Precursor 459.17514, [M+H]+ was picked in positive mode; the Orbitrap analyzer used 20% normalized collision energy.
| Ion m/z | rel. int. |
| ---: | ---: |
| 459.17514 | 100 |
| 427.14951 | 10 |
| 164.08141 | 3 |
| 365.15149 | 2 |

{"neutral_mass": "458.1678", "formula": "C22H21F3N6O2", "fragments": "427.14951 C21H18F3N6O+", "class": "Benzene and substituted derivatives / Anilides", "smiles": "C=CC(=O)Nc1cc(C)ccc1Nc1nc(Nc2cc(OC)ncc2C)ncc1C(F)(F)F"}
